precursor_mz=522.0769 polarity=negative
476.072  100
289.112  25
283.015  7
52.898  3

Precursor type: [M+HCOO]-
Identify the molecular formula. C21H21Cl2N5O2S
List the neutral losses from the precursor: CH2O2 (formic acid from the adduct) to 476.072
Ring/double-bond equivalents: 13
Connectivity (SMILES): CC(NC(=O)CSc1nnc(CC(=O)Nc2ccc(Cl)c(Cl)c2)n1C)c1ccccc1
Instrument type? Orbitrap ID-X
Which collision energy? NCE 20
